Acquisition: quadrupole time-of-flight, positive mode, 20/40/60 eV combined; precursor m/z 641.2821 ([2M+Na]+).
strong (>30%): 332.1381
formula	C18H19N3O2
fragments	332.1381 C18H19N3NaO2+
